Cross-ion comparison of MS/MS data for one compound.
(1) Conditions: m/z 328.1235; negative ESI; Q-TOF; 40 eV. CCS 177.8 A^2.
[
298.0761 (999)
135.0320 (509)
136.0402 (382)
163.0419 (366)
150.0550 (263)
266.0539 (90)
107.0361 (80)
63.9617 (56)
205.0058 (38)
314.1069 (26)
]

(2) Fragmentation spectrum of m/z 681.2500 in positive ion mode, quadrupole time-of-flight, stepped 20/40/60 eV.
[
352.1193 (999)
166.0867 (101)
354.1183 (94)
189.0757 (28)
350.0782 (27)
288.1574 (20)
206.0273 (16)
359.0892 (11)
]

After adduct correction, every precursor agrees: 329.1308 from 328.1235 as [M-H]-; 329.1304 from 681.2500 as [2M+Na]+.
- Molecular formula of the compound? C15H23NO5S
- Peak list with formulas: from the [2M+Na]+ precursor, 352.1193 C15H23NNaO5S+; 166.0867 C9H12NO2+
- What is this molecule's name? 2-cyclopropyl-N-(4,5-dimethoxy-2-methylphenyl)-2-methoxyethane-1-sulfonamide
- Assigned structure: COc1cc(C)c(NS(=O)(=O)CC(OC)C2CC2)cc1OC
